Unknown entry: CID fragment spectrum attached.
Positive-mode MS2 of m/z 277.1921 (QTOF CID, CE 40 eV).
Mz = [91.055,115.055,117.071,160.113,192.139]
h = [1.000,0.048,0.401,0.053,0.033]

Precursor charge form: [M+H]+. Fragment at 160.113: C11H14N+. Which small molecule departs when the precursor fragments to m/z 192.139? C4H7NO. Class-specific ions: 91.055 = benzyl/tropylium. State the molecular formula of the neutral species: C16H24N2O2. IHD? 6. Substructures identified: amide, methoxy, tertiary amine, benzene ring. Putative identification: N-cyclopropyl-2-[(1-methoxy-3-phenylpropan-2-yl)(methyl)amino]acetamide. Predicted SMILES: COCC(Cc1ccccc1)N(C)CC(=O)NC1CC1.
